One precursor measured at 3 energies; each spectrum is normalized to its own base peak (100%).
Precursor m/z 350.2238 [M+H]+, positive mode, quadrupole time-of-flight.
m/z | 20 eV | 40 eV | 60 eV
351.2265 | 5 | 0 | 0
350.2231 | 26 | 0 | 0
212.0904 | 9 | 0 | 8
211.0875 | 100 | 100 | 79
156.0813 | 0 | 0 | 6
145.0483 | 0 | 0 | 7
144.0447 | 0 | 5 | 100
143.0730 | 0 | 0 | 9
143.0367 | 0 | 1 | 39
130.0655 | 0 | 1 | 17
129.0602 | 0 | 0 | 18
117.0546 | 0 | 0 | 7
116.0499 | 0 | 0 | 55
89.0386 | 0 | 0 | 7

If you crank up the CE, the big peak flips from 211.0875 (C13H11N2O+) to 144.0447 (C9H6NO+).
- Which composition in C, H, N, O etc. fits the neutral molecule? C22H27N3O
- Any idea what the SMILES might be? N#CCCCn1cc(C(=O)N(C2CCCCC2)C2CC2)c2ccccc21
